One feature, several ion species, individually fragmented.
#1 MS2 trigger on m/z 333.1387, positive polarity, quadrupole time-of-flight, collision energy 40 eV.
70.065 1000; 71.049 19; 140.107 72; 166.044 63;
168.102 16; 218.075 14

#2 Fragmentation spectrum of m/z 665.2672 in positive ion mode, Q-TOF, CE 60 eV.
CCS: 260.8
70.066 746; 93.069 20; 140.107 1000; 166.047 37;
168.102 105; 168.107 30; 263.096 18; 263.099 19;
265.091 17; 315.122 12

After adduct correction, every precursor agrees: 332.1314 from 333.1387 as [M+H]+, 332.1300 from 665.2672 as [2M+H]+.
Question: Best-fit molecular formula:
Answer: C16H20N4O2S
Question: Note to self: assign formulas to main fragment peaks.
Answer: from the [2M+H]+ precursor, 168.102 C9H14NO2+, 140.107 C8H14NO+, 70.066 C4H8N+
Question: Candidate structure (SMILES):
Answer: CCCC(=O)N1CCCC1C(=O)Nc1cc(-c2cccs2)n[nH]1
